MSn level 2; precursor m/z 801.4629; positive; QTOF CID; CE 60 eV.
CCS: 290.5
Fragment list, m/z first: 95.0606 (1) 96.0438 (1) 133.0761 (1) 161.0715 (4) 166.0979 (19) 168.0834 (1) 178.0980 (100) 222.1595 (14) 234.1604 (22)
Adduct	[2M+H]+
Formula	C22H29FN4O2
Smiles	CC(C(=O)NCC1CC(=O)N(C(C)(C)C)C1c1cnn(C)c1)c1ccccc1F
